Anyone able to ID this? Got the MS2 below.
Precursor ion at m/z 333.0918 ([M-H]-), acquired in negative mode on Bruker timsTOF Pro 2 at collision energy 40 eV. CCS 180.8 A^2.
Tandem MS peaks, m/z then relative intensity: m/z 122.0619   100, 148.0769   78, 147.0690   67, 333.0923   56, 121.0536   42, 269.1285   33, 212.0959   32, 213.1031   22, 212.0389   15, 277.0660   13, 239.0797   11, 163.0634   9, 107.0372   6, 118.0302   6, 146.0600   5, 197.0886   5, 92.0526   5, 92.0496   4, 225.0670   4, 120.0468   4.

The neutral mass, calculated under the [M-H]- assumption, is 333.0918 + 1.0073 = 334.0991 Da.
85 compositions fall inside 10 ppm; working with C16H18N2O4S (+1.0 ppm; RDBE 9).
Fragment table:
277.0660 C13H13N2O3S-, loss of C3H4O
212.0389 C9H10NO3S-, loss of C7H7NO
148.0769 C9H10NO-, loss of C7H7NO3S
147.0690 C9H9NO-, loss of C7H8NO3S
146.0600 C9H8NO-, loss of C7H9NO3S
122.0619 C7H8NO-, loss of C9H9NO3S
121.0536 C7H7NO-, loss of C9H10NO3S
118.0302 C7H4NO-, loss of C9H13NO3S
92.0496 C6H6N-, loss of C10H11NO4S
Interpreted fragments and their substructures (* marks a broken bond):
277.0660 *Nc1ccc(S(=O)(=O)Nc2ccc(C)c(O)c2)cc1
212.0389 *S(=O)(=O)c1ccc(NC(=O)CC)cc1
148.0769 *c1ccc(NC(=O)CC)cc1
147.0690 *c1ccc(NC(=O)CC)cc1
Taken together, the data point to c1(O)cc(NS(=O)(=O)c2ccc(NC(=O)CC)cc2)ccc1C (C16H18N2O4S).
